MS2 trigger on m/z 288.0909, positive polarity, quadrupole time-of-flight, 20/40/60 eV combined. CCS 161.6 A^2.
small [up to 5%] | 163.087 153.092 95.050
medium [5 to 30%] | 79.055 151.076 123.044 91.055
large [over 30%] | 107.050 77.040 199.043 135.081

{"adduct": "[M+H]+", "formula": "C12H17NO5S", "smiles": "O(CC)c1ccc(S(=O)(=O)N(C)CC(=O)O)c(C)c1"}
